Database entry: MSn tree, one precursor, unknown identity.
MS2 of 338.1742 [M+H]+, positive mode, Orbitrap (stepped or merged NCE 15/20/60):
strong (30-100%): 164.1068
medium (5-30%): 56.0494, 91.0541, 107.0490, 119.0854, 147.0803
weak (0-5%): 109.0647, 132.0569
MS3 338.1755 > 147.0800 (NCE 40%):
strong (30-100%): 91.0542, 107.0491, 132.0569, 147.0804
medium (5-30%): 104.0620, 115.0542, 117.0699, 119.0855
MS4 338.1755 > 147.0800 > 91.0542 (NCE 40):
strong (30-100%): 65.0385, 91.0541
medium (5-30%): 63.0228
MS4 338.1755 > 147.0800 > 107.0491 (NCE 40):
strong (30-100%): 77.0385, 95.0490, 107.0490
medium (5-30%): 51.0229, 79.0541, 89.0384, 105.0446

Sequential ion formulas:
C21H24NO3+ -(C11H13NO2)-> C10H11O+ -(C3H4O)-> C7H7+
C21H24NO3+ -(C11H13NO2)-> C10H11O+ -(C3H4)-> C7H7O+
FORMULA	C21H23NO3
SMILES	COc1cccc(C2(NC(=O)C3CCCc4c(O)cccc43)CC2)c1
